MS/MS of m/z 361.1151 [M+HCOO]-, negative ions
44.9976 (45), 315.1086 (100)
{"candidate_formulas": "C15H16N4O4 (-0.8 ppm), C17H23Cl2F (+2.6 ppm), C10H16F4N4O3 (+3.3 ppm), C15H19ClF2N2O (+4.7 ppm); 25 CHNOPSFCl formulas within 5 ppm", "formula": "C15H16N4O4", "fragments": "315.1086 C15H15N4O4-", "neutral_losses": "CH2O2 (formic acid from the adduct) to 315.1086", "smiles": "N(Cc1nc(OC)nc(OC)n1)C(=O)c1ccc(C(C)=O)cc1", "instrument": "Orbitrap ID-X", "collision_energy": "NCE 20"}
